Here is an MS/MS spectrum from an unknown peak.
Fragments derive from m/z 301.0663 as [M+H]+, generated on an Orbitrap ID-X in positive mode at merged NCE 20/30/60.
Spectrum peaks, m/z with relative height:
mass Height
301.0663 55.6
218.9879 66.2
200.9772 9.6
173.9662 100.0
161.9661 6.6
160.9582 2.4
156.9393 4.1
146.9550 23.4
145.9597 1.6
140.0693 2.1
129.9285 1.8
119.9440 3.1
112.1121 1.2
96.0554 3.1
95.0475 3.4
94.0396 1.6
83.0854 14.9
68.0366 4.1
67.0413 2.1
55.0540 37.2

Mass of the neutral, [M+H]+ basis: 301.0663 - 1.0073 = 300.0590 Da
The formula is C11H17BrN4O (+1.5 ppm, RDBE 5).
Fragment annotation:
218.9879 C5H8BrN4O+, loss of C6H10
173.9662 C4H5BrN3+, loss of C7H13NO
146.9550 C3H4BrN2+, loss of C8H14N2O
83.0854 C6H11+, loss of C5H7BrN4O
55.0540 C4H7+, loss of C7H11BrN4O
Fragment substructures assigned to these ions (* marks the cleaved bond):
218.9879 *NC(=O)Cn1cc(Br)c(N)n1
173.9662 *Cn1cc(Br)c(N)n1
146.9550 *c1nn(*)cc1Br
83.0854 *C1CCCCC1
Best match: Nc1nn(CC(=O)NC2CCCCC2)cc1Br [C11H17BrN4O]
